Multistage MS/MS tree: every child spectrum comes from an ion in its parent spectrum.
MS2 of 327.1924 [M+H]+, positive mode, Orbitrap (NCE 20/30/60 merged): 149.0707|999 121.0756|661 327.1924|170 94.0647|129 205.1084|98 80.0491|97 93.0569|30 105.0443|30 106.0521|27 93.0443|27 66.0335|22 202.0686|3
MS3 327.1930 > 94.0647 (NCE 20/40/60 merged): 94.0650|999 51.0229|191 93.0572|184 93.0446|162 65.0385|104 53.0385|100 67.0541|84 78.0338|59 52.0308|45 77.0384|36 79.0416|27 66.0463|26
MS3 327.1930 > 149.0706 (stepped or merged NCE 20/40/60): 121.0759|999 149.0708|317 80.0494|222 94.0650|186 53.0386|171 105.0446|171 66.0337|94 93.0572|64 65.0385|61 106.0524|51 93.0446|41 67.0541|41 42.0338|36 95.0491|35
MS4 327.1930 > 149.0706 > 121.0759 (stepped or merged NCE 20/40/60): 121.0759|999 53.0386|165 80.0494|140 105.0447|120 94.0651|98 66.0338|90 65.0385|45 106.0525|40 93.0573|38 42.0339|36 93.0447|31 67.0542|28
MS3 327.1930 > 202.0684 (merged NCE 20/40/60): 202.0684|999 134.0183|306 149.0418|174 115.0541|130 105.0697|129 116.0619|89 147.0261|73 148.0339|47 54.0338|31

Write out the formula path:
C17H23N6O+ -(C11H15N5O)-> C6H8N+
C17H23N6O+ -(C9H14N4)-> C8H9N2O+ -(CO)-> C7H9N2+
Question: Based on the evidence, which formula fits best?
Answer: C17H22N6O
Question: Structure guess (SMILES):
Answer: Cn1ncc(C(=O)N2CCCC(c3ccnc(N)n3)C2)c1C1CC1
